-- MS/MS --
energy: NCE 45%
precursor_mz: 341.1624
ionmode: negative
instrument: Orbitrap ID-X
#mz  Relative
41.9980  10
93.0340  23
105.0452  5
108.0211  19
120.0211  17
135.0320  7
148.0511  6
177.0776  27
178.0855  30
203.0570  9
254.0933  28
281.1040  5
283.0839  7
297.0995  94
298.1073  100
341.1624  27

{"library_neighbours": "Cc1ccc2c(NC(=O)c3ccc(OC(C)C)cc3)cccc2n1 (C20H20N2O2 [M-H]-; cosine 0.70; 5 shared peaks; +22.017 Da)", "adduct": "[M-H]-", "formula": "C18H22N4O3", "precursor_ion": "C18H21N4O3-", "diagnostic_ions": "41.9980 = cyanate", "smiles": "CC(C)Oc1ccc(C(=O)Nc2nn(C)c3c2C(C)CC(=O)N3)cc1"}
